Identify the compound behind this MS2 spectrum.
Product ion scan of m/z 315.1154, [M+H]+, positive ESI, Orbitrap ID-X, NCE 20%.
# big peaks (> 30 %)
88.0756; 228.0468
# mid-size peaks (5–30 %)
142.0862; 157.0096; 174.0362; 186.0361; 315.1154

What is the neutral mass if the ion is [M+H]+? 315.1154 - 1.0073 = 314.1081 Da.
Accurate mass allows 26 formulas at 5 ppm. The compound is C14H16F2N2O4 (+1.0 ppm, 7 rings plus double bonds).
Taking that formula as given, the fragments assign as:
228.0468 C10H8F2NO3+, loss of morpholine (C4H9NO)
186.0361 C8H6F2NO2+, loss of C6H11NO2
174.0362 C7H6F2NO2+, loss of C7H11NO2
157.0096 C7H3F2O2+, loss of C7H14N2O2
142.0862 C7H12NO2+, loss of C7H5F2NO2
88.0756 C4H10NO+, loss of C10H7F2NO3
Fragment-to-structure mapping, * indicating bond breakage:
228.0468 *C(=O)CCNC(=O)c1c(F)ccc(O)c1F
186.0361 *CNC(=O)c1c(F)ccc(O)c1F
174.0362 *NC(=O)c1c(F)ccc(O)c1F
157.0096 *C(=O)c1c(F)ccc(O)c1F
Our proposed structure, O=C(NCCC(=O)N1CCOCC1)c1c(F)ccc(O)c1F, matches the formula C14H16F2N2O4.
